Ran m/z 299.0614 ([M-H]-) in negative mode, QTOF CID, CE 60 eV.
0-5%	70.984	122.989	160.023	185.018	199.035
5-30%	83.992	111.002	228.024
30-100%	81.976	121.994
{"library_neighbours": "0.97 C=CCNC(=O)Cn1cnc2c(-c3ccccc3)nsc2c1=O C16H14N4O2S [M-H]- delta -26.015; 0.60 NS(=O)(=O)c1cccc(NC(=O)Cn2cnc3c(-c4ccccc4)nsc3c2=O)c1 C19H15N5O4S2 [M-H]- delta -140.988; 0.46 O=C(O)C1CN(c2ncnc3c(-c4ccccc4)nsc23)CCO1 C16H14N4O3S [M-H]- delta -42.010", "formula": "C14H12N4O2S", "fragments": "228.024 C11H6N3OS-", "smiles": "CNC(=O)Cn1cnc2c(-c3ccccc3)nsc2c1=O", "name": "N-methyl-2-{7-oxo-3-phenyl-6H,7H-[1,2]thiazolo[4,5-d]pyrimidin-6-yl}acetamide"}
